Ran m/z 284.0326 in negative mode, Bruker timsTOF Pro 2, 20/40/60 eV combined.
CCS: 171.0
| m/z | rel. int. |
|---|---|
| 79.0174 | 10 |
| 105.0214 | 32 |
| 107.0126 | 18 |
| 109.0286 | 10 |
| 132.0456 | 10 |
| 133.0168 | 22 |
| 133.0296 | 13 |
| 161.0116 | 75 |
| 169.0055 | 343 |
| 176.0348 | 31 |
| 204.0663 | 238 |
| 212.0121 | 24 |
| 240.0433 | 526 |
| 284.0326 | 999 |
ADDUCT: [M-H]-
FORMULA: C12H12ClNO5
SMILES: C(=O)(O)C(C)NC(=O)c1cc(Cl)c2c(c1)OCCO2
NAME: (2R)-2-[(8-chloro-2,3-dihydro-1,4-benzodioxin-6-yl)formamido]propanoic acid
